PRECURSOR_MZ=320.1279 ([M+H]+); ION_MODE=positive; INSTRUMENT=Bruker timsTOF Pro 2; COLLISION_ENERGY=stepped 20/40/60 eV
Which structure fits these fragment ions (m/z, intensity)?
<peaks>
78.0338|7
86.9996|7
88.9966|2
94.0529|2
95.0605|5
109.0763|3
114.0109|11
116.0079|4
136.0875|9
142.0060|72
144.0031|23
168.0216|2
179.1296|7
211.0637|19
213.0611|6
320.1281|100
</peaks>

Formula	C15H18ClN5O
Smiles	Cc1nccc(N2CCN(C(=O)c3cc(Cl)cn3C)CC2)n1
